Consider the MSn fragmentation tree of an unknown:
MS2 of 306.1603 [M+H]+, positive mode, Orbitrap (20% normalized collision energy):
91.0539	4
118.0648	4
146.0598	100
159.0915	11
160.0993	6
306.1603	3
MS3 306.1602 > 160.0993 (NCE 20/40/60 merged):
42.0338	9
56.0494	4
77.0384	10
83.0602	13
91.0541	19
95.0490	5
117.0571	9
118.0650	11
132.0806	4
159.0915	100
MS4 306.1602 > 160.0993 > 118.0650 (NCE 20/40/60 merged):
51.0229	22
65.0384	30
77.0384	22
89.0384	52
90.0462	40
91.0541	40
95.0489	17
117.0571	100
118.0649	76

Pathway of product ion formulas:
C19H20N3O+ -(C9H8NO)-> C10H12N2+ -(C2H4N)-> C8H8N+
Question: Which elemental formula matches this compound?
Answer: C19H19N3O
Question: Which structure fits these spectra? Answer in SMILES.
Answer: COc1ccccc1C(C#N)N1N=C(C)CC1c1ccccc1
Question: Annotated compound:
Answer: (2-methoxyphenyl)(3-methyl-5-phenyl-4,5-dihydro-1H-pyrazol-1-yl)acetonitrile
